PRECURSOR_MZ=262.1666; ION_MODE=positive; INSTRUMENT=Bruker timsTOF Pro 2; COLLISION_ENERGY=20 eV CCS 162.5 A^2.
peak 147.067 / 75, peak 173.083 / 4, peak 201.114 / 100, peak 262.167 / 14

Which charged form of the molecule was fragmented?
[M+H]+
Candidate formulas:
C13H19N5O (+1.4 ppm), C10H20FN5O2 (-3.0 ppm), C11H24N3O2P (-4.9 ppm), C12H24ClN3O (-5.6 ppm); 7 CHNOPSFCl formulas within 10 ppm
What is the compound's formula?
C13H19N5O
Note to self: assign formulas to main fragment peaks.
201.114 C11H13N4+, 173.083 C9H9N4+, 147.067 C7H7N4+
Unsaturation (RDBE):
7
Please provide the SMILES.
N#Cc1ccc(N2CCC(NCCO)CC2)nc1N
